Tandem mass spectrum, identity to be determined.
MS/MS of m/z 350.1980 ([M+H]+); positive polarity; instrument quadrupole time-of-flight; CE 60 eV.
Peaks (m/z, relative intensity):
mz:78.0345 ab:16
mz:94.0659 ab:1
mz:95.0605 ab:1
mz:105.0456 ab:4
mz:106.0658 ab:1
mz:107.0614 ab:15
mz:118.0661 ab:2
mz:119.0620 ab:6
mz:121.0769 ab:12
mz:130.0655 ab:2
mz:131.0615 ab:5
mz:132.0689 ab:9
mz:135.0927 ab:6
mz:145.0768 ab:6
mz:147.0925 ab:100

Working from [M+H]+: M = 350.1980 - 1.0073 = 349.1907 Da.
Filtering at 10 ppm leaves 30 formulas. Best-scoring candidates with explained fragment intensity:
C20H23N5O +1.3 ppm, 100%
C17H24FN5O2 -1.9 ppm, 100%
C18H28N3O2P -3.4 ppm, 100%
C19H28ClN3O -3.9 ppm, 100%
Result: C20H23N5O (+1.3 ppm, RDBE 12). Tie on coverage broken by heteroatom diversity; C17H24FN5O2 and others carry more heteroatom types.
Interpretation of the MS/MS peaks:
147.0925 C9H11N2+, loss of C11H13N3O
145.0768 C9H9N2+, loss of C11H15N3O
132.0689 C8H8N2+, loss of C12H16N3O
121.0769 C7H9N2+, loss of C13H15N3O
119.0620 C7H7N2+, loss of C13H17N3O
107.0614 C6H7N2+, loss of C14H17N3O
78.0345 C5H4N+, loss of C15H20N4O
Give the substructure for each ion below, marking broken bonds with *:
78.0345 *c1ccccn1
Everything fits c1ccccc1-c1noc(CCN2CCCN(c3ccccn3)CC2)n1, a C20H23N5O molecule.
